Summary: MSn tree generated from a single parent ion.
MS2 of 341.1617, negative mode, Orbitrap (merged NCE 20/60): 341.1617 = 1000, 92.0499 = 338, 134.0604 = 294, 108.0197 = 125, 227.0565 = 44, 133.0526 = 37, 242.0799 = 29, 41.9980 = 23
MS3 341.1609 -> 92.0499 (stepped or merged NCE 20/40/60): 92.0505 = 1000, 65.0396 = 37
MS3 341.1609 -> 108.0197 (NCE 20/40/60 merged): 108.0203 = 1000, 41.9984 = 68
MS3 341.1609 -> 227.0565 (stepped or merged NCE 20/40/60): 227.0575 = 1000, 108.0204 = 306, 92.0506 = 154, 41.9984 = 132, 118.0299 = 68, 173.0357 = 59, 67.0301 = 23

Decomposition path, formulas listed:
C18H21N4O3- -(C12H15N3O3)-> C6H6N-
C18H21N4O3- -(C14H19NO2)-> C4H2N3O-
C18H21N4O3- -(C7H14O)-> C11H7N4O2-
Adduct: [M-H]-
Formula: C18H22N4O3
Smiles: CC(=O)Nc1ccc(C(=O)Nc2cnn(CC3CCOCC3)c2)cc1
